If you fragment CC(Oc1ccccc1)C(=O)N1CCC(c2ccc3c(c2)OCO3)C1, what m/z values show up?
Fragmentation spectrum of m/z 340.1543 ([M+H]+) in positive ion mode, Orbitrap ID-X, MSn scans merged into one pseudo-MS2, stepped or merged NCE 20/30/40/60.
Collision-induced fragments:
| m/z | rel. int. |
|---|---|
| 340.1541 | 100 |
| 148.0518 | 49 |
| 247.1203 | 43 |
| 218.1177 | 38 |
| 121.0647 | 37 |
| 117.0698 | 33 |
| 192.1018 | 25 |
| 175.0754 | 20 |
| 51.0229 | 15 |
| 77.0385 | 14 |
| 115.0541 | 14 |
| 95.0490 | 12 |
